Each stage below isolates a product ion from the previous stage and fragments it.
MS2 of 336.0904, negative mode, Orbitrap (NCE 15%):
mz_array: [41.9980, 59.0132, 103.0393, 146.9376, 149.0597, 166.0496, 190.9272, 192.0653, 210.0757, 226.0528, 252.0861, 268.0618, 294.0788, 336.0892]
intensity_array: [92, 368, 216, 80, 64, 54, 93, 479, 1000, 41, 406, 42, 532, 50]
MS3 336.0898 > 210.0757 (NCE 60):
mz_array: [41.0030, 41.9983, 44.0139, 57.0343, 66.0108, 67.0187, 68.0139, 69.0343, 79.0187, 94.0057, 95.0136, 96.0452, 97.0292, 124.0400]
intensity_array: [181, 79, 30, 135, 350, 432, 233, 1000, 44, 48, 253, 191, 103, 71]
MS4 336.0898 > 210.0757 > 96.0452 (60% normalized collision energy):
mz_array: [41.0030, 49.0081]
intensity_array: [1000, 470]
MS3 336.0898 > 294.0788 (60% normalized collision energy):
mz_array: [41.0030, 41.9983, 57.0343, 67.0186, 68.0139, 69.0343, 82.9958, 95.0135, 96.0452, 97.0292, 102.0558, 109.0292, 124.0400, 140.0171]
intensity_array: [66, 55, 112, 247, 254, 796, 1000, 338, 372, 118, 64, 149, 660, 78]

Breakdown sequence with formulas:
C16H18NO5S- -(C6H6OS)-> C10H12NO4- -(C5H6O3)-> C5H6NO-
C16H18NO5S- -(C2H2O)-> C14H16NO4S-
{"adduct": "[M-H]-", "formula": "C16H19NO5S", "smiles": "CC(=O)OC(C)(C)C(=O)NCC(O)(c1ccco1)c1cccs1"}
